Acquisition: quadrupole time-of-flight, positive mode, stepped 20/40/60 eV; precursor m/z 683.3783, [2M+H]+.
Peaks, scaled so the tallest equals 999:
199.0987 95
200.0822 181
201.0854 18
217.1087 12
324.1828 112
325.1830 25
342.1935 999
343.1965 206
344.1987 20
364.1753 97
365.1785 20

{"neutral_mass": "341.1852", "formula": "C18H23N5O2", "groups": "amide, lactam, benzene ring", "smiles": "CC1(C)NC(=O)CCC1NC(=O)CCc1nncn1-c1ccccc1"}
